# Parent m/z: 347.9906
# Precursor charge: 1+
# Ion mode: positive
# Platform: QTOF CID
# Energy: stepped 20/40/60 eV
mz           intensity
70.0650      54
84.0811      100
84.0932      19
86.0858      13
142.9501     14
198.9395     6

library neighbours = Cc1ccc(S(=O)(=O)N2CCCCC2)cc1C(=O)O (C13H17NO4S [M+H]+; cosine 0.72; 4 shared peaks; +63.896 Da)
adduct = [M+H]+
formula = C12H14BrNO4S
smiles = CCN(C1CC1)S(=O)(=O)c1ccc(C(=O)O)cc1Br
name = 3-bromo-4-[cyclopropyl(ethyl)sulfamoyl]benzoic acid
